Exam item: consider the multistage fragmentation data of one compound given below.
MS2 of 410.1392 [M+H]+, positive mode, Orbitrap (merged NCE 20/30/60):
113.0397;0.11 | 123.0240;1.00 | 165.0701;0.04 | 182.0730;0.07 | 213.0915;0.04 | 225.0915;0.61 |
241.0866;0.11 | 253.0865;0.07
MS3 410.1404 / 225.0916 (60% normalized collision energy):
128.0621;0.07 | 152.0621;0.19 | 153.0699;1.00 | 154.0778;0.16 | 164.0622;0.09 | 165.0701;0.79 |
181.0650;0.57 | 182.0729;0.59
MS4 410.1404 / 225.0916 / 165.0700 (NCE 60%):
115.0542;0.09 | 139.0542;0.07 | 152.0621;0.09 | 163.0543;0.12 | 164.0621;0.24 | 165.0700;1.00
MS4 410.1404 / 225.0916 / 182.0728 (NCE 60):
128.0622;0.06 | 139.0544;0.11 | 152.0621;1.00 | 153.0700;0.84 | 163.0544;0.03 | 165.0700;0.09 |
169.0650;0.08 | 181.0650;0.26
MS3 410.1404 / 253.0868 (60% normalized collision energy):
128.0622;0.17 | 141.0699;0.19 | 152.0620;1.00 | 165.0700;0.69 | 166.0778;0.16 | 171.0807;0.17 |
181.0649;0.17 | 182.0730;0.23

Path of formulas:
C23H21FNO5+, minus C8H8FNO3 gives C15H13O2+, minus C2H4O2 gives C13H9+
C23H21FNO5+, minus C8H8FNO3 gives C15H13O2+, minus C2H3O gives C13H10O+
formula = C23H20FNO5
class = Benzenoids / Naphthalenes
smiles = COc1ccc2cc(OCC3(C(=O)O)CN(C(=O)c4ccc(F)cc4)C3)ccc2c1
